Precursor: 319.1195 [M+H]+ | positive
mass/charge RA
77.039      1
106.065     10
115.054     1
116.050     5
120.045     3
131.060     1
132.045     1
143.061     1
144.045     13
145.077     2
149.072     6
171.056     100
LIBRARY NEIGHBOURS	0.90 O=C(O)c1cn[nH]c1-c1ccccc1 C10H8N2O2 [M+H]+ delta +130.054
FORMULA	C18H14N4O2
PRECURSOR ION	C18H15N4O2+
FRAGMENTS	171.056 C10H7N2O+; 149.072 C8H9N2O+; 144.045 C9H6NO+; 120.045 C7H6NO+; 116.050 C8H6N+; 106.065 C7H8N+
SMILES	O=C1NCc2ccc(NC(=O)c3c[nH]nc3-c3ccccc3)cc21
INSTRUMENT	Bruker timsTOF Pro 2
COLLISION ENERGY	40 eV
CCS	181.5
